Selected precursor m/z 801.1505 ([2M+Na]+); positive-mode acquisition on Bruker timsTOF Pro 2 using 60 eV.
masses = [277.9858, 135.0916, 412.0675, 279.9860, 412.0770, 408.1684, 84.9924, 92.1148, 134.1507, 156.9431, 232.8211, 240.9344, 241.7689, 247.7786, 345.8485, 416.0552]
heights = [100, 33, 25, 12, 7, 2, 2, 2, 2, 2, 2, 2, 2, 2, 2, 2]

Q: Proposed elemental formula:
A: C18H17Cl2N5O
Q: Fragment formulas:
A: 277.9858 C10H7Cl2N3NaO+, 135.0916 C8H11N2+
Q: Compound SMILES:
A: Cn1ncc2c1CCCC2Nc1cnn(-c2ccc(Cl)cc2)c(=O)c1Cl
